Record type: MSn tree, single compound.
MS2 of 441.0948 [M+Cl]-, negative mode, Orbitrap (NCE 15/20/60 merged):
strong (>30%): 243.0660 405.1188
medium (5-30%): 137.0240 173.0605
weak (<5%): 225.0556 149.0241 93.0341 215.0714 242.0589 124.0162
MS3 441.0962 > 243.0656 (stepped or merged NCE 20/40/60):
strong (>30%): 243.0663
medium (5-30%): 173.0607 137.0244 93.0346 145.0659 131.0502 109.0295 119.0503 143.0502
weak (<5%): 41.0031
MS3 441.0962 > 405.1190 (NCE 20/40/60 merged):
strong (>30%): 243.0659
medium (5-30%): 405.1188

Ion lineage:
C20H22ClO9- -(C6H11ClO5)-> C14H11O4-
C20H22ClO9- -(ClH)-> C20H21O9-
1. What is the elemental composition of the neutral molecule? C20H22O9
2. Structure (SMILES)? OCC1OC(Oc2c(O)cc(O)cc2C=Cc2ccc(O)cc2)C(O)C(O)C1O
